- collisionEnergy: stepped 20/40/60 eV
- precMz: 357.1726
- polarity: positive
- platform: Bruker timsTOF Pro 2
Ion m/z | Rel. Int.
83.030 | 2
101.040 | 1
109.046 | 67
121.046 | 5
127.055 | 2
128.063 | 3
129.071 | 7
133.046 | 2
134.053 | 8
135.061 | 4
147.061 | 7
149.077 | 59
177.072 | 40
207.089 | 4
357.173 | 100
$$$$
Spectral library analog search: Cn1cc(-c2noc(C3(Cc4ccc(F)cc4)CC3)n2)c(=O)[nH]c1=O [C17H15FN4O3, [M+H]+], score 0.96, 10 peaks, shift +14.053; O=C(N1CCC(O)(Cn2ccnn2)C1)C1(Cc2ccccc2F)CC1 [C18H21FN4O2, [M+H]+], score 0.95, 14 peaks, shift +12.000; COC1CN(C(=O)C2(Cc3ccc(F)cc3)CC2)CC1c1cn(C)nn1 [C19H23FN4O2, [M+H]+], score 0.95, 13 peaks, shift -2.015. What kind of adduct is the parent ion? [M+H]+. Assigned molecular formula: C19H21FN4O2. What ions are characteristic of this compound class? 109.046 = fluorobenzyl. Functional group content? amide; benzene ring; pyrrolidine; pyrimidine; aryl fluoride. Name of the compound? 2-amino-6-(1-{1-[(2-fluorophenyl)methyl]cyclopropanecarbonyl}pyrrolidin-3-yl)pyrimidin-4-ol. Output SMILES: C1(c2cc(O)nc(N)n2)CCN(C(=O)C2(Cc3ccccc3F)CC2)C1.
